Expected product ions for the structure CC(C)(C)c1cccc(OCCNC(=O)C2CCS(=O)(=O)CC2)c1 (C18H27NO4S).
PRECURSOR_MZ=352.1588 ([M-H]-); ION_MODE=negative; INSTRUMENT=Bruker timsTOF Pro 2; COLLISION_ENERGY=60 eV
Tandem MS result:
{"Mz": [133.0657,134.0733,149.0970], "ab": [0.67,0.41,1.00], "assignment": ["C9H9O-","C9H10O-","C10H13O-"]}
Collision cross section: 188.6
